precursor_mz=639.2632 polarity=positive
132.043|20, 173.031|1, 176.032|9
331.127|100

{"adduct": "[2M+Na]+", "formula": "C15H20N2O5", "precursor_ion": "C30H40N4NaO10+", "fragments": "331.127 C15H20N2NaO5+; 176.032 C7H7NNaO3+; 132.043 C6H7NNaO+", "smiles": "COc1cccnc1C(=O)NCC(C(=O)O)C1CCOCC1", "instrument": "Bruker timsTOF Pro 2", "collision_energy": "60 eV", "ccs": "245.9"}
